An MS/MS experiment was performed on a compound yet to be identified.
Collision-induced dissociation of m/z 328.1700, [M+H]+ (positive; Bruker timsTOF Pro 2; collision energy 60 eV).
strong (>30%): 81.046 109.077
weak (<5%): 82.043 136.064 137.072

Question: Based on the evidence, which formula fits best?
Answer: C15H25N3O3S
Question: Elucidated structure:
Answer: CCn1ccc(CC(=O)N2CCS(=O)(=O)CC2C(C)(C)C)n1
Question: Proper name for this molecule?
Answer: 3-tert-butyl-4-[2-(1-ethyl-1H-pyrazol-3-yl)acetyl]-1lambda6-thiomorpholine-1,1-dione
